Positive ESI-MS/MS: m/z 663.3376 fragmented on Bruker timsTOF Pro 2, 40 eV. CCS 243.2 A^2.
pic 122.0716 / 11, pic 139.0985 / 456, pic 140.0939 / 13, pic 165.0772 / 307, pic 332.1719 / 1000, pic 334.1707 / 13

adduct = [2M+H]+
neutral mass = 331.1644
formula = C16H21N5O3
fragments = 332.1719 C16H22N5O3+, 165.0772 C7H9N4O+, 139.0985 C6H11N4+
smiles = c1ccc(OCC(O)CNC(=O)NCc2nnc3n2CCC3)cc1
